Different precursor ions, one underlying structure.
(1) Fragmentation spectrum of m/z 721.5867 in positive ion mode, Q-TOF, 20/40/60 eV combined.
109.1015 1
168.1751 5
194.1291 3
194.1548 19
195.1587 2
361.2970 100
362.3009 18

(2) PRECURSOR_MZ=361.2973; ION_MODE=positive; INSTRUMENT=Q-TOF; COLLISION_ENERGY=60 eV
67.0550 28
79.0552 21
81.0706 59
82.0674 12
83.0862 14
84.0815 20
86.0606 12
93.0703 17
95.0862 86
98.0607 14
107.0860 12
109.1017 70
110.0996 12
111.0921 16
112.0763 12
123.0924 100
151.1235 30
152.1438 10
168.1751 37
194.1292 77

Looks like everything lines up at 360.2897 from 721.5867 as [2M+H]+, 360.2900 from 361.2973 as [M+H]+ neutral.
formula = C21H36N4O
fragments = from the [M+H]+ precursor, 194.1292 C10H16N3O+, 123.0924 C7H11N2+, 109.1017 C8H13+, 95.0862 C7H11+, 81.0706 C6H9+
smiles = Cc1nn(C)c(C)c1CCCNC(=O)N1CCCC2(CCCCC2)CC1
